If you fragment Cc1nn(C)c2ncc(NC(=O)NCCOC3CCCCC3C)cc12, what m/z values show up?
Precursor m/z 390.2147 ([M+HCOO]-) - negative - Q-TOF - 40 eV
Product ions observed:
# over 30%
161.0830 [C8H9N4-]
# 5 to 30%
146.0601
# up to 5%
105.0326 120.0580 111.0830 [C7H11O-]
